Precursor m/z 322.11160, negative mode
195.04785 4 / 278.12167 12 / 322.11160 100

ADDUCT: [M-H]-
NEUTRAL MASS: 323.1191
FORMULA: C16H21NO4S
FRAGMENTS: 278.12167 C15H20NO2S-, 195.04785 C10H11O2S-
SMILES: O=C(O)C1CCN(S(=O)(=O)c2ccc3c(c2)CCCC3)CC1
INSTRUMENT: Orbitrap ID-X
COLLISION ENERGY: NCE 20%
